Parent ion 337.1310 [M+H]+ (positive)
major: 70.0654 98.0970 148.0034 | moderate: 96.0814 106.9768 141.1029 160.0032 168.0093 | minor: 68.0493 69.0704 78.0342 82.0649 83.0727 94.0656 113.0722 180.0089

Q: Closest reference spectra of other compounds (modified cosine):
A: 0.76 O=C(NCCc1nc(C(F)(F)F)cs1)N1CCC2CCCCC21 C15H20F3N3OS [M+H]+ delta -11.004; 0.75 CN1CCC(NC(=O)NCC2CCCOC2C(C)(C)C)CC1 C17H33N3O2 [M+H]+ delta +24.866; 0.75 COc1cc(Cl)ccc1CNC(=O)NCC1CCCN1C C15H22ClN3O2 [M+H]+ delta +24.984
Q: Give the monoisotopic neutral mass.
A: 336.1232
Q: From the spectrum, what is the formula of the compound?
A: C13H19F3N4OS
Q: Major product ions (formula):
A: 168.0093 C5H5F3NS+; 160.0032 C6H4F2NS+; 141.1029 C7H13N2O+; 98.0970 C6H12N+; 70.0654 C4H8N+
Q: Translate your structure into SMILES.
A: CN1CCC(NC(=O)NCCc2nc(C(F)(F)F)cs2)CC1
Q: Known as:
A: 1-(1-methylpiperidin-4-yl)-3-{2-[4-(trifluoromethyl)-1,3-thiazol-2-yl]ethyl}urea
Q: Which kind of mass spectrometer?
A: Bruker timsTOF Pro 2
Q: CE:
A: 60 eV
Q: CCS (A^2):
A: 170.1
